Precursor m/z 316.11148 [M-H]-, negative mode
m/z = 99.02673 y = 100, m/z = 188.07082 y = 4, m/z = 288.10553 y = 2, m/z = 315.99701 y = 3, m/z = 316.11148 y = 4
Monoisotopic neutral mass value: 317.1198. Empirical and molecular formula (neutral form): C16H19N3O2S. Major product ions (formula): 188.07082 C11H10NO2-. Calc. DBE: 9. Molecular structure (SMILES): CCCc1nnsc1C(=O)NCC1Cc2ccccc2CO1. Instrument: Orbitrap ID-X. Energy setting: NCE 15%.
